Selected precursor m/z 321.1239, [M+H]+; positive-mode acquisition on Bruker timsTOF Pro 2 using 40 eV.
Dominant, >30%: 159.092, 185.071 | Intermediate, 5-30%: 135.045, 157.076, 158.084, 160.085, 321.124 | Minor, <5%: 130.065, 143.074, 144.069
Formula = C19H16N2O3
Smiles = Cc1ccc(NC(=O)Cc2ccc3c(c2)OCO3)c2cccnc12
